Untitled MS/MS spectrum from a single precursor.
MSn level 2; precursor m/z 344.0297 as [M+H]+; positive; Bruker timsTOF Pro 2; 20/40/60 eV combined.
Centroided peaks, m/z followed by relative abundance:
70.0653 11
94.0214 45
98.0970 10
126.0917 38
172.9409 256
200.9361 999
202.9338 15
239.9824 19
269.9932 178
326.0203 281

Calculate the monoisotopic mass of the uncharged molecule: 343.0219. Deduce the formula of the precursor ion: C14H16BrFNO3+. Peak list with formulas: 326.0203 C14H14BrFNO2+, 269.9932 C11H10BrFNO+, 200.9361 C7H3BrFO+, 172.9409 C6H3BrF+, 94.0214 C6H3F+. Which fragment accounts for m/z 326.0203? C14H14BrFNO2+. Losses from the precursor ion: H2O (water) to 326.0203, C3H6O2 (C3H6O2 (methyl acetate or propionic acid)) to 269.9932. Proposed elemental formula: C14H15BrFNO3. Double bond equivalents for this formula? 7. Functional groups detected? carboxylic acid; amide; benzene ring; aryl fluoride; aryl bromide. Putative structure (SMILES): CC(CN(C(=O)c1cc(Br)ccc1F)C1CC1)C(=O)O.
